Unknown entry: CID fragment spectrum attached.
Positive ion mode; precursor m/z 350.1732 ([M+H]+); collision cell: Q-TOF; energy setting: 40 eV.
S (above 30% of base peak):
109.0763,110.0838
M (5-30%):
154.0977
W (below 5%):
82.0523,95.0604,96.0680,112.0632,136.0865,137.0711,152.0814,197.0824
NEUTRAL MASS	349.1651
FRAGMENTS	154.0977 C7H12N3O+, 110.0838 C6H10N2+, 109.0763 C6H9N2+, 95.0604 C5H7N2+
FORMULA	C18H19N7O
RDBE	13
GROUPS	amide, benzene ring, imidazole, pyrazole
SMILES	Cn1cncc1CCC(=O)Nc1n[nH]c2c1c(-c1ccccc1)nn2C
NAME	3-(1-methyl-1H-imidazol-5-yl)-N-{6-methyl-4-phenyl-1H,6H-[1,2]diazolo[3,4-c]pyrazol-3-yl}propanamide
